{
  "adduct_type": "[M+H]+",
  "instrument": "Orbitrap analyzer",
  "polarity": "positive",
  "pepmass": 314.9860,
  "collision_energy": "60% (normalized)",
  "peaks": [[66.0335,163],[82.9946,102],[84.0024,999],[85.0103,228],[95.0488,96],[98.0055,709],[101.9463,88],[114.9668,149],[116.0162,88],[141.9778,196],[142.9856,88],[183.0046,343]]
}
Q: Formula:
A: C10H10N4S4
Q: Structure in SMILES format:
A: Cc1nnc(SCC#CCSc2nnc(C)s2)s1
